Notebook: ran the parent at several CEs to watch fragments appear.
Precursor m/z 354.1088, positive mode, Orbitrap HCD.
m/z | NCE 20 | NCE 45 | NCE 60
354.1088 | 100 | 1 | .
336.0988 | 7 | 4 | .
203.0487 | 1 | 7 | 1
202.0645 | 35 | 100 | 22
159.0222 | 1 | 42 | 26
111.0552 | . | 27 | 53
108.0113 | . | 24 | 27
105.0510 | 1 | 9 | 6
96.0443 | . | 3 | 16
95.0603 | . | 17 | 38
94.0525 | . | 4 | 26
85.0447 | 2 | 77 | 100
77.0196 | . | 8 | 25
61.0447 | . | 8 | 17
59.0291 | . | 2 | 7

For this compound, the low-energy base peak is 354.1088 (C13H19F3N3O3S+) and the high-energy base peak is 85.0447 (C5H6F+).
Q: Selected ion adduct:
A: [M+H]+
Q: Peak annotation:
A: 202.0645 C7H12N3O2S+, 159.0222 C5H7N2O2S+, 108.0113 C2H6NO2S+, 96.0443 C5H6NO+, 95.0603 C5H7N2+, 94.0525 C5H6N2+, 85.0447 C5H6F+, 77.0196 C3H3F2+
Q: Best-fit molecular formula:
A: C13H18F3N3O3S
Q: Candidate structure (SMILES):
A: CCC(CC(F)(F)F)C(=O)Nc1ccc(S(=O)(=O)N(C)C)cn1
